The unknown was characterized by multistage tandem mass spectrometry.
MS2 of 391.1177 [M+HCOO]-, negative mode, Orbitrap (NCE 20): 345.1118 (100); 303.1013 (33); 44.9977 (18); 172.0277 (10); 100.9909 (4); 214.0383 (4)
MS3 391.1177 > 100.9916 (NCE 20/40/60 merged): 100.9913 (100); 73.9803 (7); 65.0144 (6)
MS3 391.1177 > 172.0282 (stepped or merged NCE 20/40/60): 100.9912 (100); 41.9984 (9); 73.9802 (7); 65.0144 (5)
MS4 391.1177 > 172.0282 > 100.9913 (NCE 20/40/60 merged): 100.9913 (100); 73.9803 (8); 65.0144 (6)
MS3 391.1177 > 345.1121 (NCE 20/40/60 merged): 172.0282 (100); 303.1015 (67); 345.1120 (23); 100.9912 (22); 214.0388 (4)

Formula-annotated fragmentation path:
C18H20ClN4O4- -(C15H18N2O4)-> C3H2ClN2-
C18H20ClN4O4- -(C12H13NO3)-> C6H7ClN3O- -(C3H5NO)-> C3H2ClN2-
C18H20ClN4O4- -(CH2O2)-> C17H18ClN4O2-
Formula: C17H19ClN4O2
Smiles: CC(=O)N1CCC(NC(=O)CCn2cc(Cl)cn2)c2ccccc21
